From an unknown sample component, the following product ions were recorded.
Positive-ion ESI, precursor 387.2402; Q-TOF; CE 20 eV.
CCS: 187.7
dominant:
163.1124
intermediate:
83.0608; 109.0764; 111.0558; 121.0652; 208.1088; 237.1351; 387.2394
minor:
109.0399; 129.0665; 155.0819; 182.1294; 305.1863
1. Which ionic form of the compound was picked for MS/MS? [M+H]+
2. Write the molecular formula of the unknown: C21H30N4O3
3. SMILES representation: CCCOc1ccc(CNC(=O)N2CCOC(C)(c3cnn(C)c3)C2)c(C)c1
